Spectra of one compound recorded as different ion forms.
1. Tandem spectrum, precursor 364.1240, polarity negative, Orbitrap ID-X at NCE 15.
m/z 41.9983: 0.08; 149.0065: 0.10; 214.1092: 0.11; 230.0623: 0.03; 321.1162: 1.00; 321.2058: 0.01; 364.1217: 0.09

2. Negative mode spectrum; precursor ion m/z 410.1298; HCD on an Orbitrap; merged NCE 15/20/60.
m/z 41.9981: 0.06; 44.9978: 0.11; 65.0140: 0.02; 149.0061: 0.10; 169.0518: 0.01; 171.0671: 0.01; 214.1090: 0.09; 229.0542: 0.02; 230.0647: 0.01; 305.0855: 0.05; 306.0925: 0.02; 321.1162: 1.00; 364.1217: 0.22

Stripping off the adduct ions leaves 365.1313 from 364.1240 as [M-H]-; 365.1316 from 410.1298 as [M+HCOO]-.
1. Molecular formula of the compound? C19H19N5OS
2. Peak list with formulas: from the [M+HCOO]- precursor, 305.0855 C17H13N4S-, 149.0061 C8H5OS-, 41.9981 CNO-
3. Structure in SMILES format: CCc1c(C#N)c(SC(C(N)=O)c2ccccc2)nc(N(C)C)c1C#N
